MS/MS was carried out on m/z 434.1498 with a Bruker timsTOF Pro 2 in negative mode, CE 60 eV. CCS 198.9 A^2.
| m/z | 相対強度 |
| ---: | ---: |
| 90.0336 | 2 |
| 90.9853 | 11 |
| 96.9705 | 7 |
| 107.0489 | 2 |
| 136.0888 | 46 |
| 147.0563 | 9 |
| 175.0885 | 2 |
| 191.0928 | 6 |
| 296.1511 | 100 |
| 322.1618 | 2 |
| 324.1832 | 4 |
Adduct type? [M+HCOO]-. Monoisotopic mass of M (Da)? 389.1522. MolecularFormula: C18H23N5O3S. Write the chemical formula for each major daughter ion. 324.1832 C18H22N5O-; 296.1511 C16H18N5O-; 147.0563 C8H7N2O-; 136.0888 C7H10N3-; 90.9853 C2H3O2S-. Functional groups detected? amide, aniline nitrogen, sulfonamide, benzene ring. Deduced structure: O=C(NCc1nnc2n1CCCCC2)c1cccc(N2CCCS2(=O)=O)c1.
